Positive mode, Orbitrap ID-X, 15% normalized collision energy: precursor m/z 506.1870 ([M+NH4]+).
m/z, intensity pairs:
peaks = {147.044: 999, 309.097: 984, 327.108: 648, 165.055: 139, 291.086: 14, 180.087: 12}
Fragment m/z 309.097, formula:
C15H17O7+
Lost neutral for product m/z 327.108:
C6H13NO5
Diagnostic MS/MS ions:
147.044 = coumaroyl acylium
What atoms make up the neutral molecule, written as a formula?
C21H28O13
Rings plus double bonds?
8
Which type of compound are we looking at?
Phenylpropanoids and polyketides > Cinnamic acids and derivatives > Hydroxycinnamic acids and derivatives
Candidate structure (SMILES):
O=C(C=Cc1ccc(O)cc1)OCC1OC(OC2(CO)OC(CO)C(O)C2O)C(O)C(O)C1O
State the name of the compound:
alpha-D-Glucopyranoside, beta-L-fructofuranosyl 6-O-[(2E)-3-(4-hydroxyphenyl)-1-oxo-2-propen-1-yl]-
